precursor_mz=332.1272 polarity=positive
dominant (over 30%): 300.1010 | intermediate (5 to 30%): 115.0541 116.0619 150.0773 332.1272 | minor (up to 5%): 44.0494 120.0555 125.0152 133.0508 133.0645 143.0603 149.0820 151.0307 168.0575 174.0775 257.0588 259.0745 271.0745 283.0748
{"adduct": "[M+H]+", "neutral_mass": "331.1200", "candidate_formulas": "C16H18ClN5O (-0.2 ppm), C19H19F2NS (-2.1 ppm), C14H22NO6P (+4.4 ppm); 29 CHNOPSFCl formulas within 5 ppm", "formula": "C16H18ClN5O", "precursor_ion": "C16H19ClN5O+", "diagnostic_ions": "125.0152 = chlorobenzyl", "smiles": "COC(C)(CNc1ncnc2c1cnn2C)c1cccc(Cl)c1", "instrument": "Orbitrap ID-X", "collision_energy": "merged NCE 20/30/60"}
